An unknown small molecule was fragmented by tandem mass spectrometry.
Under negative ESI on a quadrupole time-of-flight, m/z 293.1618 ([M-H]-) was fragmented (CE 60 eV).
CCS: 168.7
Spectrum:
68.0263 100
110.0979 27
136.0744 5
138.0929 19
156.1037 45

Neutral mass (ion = [M-H]-): 293.1618 + 1.0073 = 294.1691 Da.
15 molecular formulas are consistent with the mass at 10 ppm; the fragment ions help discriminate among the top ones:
C14H22N4O3 -0.4 ppm, 100%
C8H23N8O2P +3.1 ppm, 100%
C11H23FN4O4 -4.3 ppm, 100%
Coverage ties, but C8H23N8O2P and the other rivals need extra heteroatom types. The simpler C14H22N4O3 is right (-0.4 ppm; RDBE 6).
Fragment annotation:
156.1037 C8H14NO2-, loss of C6H7N3O
138.0929 C8H12NO-, loss of C6H9N3O2
110.0979 C7H12N-, loss of C7H9N3O3
68.0263 C2H2N3-, loss of C12H19NO3
Explained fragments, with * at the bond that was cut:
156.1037 *N1CCCCC1CCC(=O)O
110.0979 *CCC1CCCCN1*
68.0263 *n1cncn1
Pretty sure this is 3-{1-[4-(1H-1,2,4-triazol-1-yl)butanoyl]piperidin-2-yl}propanoic acid, C14H22N4O3, SMILES O=C(O)CCC1CCCCN1C(=O)CCCn1cncn1.
